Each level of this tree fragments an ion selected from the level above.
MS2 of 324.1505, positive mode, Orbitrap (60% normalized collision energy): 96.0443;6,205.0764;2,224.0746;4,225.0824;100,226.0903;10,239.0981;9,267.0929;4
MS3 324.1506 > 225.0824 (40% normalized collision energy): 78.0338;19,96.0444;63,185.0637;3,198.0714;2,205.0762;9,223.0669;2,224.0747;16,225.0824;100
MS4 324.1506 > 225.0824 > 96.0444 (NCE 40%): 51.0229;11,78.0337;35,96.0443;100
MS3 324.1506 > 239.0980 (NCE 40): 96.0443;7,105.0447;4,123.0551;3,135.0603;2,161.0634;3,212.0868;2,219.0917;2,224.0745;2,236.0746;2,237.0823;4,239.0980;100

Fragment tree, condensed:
C19H19FN3O+ -(C5H9NO)-> C14H10FN2+
C19H19FN3O+ -(C4H7NO)-> C15H12FN2+
1. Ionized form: [M+H]+
2. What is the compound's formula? C19H18FN3O
3. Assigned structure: O=C(CCc1c(-c2ccc(F)cc2)nc2ccccn12)NC1CC1
